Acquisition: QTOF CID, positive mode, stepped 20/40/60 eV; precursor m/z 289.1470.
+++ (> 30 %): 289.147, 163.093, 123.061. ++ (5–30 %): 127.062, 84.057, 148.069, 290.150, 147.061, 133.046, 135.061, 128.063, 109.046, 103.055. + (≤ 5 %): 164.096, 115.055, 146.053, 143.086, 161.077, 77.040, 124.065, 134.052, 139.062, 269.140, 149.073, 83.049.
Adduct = [M+H]+
Candidate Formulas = C15H17FN4O (+3.8 ppm), C16H26Cl2 (-5.0 ppm), C10H17F5N4 (+8.3 ppm); 22 CHNOPSFCl formulas within 10 ppm
Formula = C15H17FN4O
Fragments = 163.093 C11H12F+; 148.069 C10H9F+; 127.062 C4H7N4O+; 123.061 C8H8F+; 84.057 C3H6N3+
Diagnostic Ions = 109.046 = fluorobenzyl
Smiles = Cc1cc(C(NC(=O)c2cnnn2C)C2CC2)ccc1F
Name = N-[cyclopropyl(4-fluoro-3-methylphenyl)methyl]-1-methyl-1H-1,2,3-triazole-5-carboxamide
